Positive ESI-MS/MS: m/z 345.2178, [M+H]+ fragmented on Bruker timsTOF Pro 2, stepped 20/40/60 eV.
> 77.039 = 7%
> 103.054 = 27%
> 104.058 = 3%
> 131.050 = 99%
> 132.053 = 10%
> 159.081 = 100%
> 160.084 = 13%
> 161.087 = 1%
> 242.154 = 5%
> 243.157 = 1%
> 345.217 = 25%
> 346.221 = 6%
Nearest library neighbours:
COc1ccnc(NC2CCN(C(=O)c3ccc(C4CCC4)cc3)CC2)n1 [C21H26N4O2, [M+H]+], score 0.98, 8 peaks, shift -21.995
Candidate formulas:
C15H31F3N2OS (-1.1 ppm), C20H28N2O3 (+1.5 ppm), C18H30F2N2S (+2.2 ppm), C19H33ClO3 (-3.8 ppm), C20H31ClF2 (+6.6 ppm); 27 CHNOPSFCl formulas within 10 ppm
What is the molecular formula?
C20H28N2O3
Which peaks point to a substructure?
77.039 = phenyl
Candidate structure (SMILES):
C1CCC1c1ccc(C(=O)N2CCC(N(C)C(=O)OCC)CC2)cc1
